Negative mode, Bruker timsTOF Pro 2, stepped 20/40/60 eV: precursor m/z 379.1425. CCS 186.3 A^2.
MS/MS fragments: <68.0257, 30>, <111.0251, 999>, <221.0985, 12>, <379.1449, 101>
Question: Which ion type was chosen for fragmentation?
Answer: [M-H]-
Question: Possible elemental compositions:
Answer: C13H17F5N8 (+0.4 ppm), C19H25ClN2O4 (-1.3 ppm), C16H24F3N2O3P (+5.6 ppm), C17H30ClFN2S2 (-6.6 ppm); 108 CHNOPSFCl formulas within 10 ppm
Question: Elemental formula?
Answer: C19H25ClN2O4
Question: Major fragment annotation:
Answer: 68.0257 C4H4O-
Question: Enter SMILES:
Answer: O=C(NCC1(N2CCOCC2)CCCCC1)c1cc(Cl)c2c(c1)OCO2
